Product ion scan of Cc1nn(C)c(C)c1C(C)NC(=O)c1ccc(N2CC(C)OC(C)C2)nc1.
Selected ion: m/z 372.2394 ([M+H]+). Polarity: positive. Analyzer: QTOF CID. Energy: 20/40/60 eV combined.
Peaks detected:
111.0921[0.07] (C6H11N2+); 121.0398[0.04] (C6H5N2O+); 133.0768[0.03] (C8H9N2+); 135.0924[0.05] (C8H11N2+); 137.1080[1.00] (C8H13N2+); 162.0673[0.03] (C8H8N3O+); 178.0983[0.32] (C9H12N3O+); 218.1296[0.09] (C12H16N3O+); 219.1144[0.26] (C12H15N2O2+); 236.1404[0.39] (C12H18N3O2+); 262.1559[0.07] (C14H20N3O2+); 372.2407[0.78] (C20H30N5O2+)
CCS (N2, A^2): 207.0
